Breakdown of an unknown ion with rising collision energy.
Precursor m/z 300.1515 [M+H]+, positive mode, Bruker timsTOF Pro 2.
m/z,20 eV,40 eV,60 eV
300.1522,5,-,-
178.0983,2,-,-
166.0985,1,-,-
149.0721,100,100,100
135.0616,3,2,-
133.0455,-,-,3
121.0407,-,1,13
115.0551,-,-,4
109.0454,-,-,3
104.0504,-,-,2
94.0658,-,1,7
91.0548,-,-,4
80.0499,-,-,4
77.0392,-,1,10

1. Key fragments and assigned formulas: 149.0721 C8H9N2O+; 121.0407 C6H5N2O+
2. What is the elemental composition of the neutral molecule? C17H18FN3O
3. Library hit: N-[(1R,2S)-2-(3-fluorophenyl)cyclopropyl]-4,5,6,7-tetrahydro-2H-indazole-3-carboxamide
4. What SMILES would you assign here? C1CCc2n[nH]c(C(=O)NC3CC3c3cccc(F)c3)c2C1
